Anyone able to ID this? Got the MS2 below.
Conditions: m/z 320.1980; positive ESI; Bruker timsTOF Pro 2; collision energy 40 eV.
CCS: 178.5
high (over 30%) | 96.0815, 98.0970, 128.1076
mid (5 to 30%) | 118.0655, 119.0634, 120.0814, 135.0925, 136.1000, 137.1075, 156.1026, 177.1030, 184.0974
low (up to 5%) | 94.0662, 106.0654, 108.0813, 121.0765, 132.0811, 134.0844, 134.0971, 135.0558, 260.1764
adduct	[M+H]+
formula	C17H25N3O3
smiles	CCc1cnccc1CNC(=O)CN1CCCCC(OC)C1=O
